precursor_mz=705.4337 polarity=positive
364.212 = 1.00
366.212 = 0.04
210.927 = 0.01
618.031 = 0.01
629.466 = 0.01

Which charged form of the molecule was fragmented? [2M+Na]+. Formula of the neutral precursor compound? C19H27N5O. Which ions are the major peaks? 364.212 C19H27N5NaO+. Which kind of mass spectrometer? Bruker timsTOF Pro 2. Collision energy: 20 eV. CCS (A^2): 265.6.
